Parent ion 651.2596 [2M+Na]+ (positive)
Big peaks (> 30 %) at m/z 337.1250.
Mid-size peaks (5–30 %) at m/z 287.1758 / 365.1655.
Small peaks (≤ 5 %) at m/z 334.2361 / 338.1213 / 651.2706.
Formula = C14H17F3N4O
Fragments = 337.1250 C14H17F3N4NaO+
Instrument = Bruker timsTOF Pro 2
Collision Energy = 20 eV
Ccs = 253.2
